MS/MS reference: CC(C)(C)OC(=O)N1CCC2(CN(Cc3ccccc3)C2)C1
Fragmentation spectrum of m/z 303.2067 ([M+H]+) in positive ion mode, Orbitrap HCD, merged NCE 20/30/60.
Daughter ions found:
303.2068 138 C18H27N2O2+
247.1440 783 C14H19N2O2+
203.1542 154 C13H19N2+
120.0805 33 C8H10N+
96.0804 24 C6H10N+
91.0539 999 C7H7+
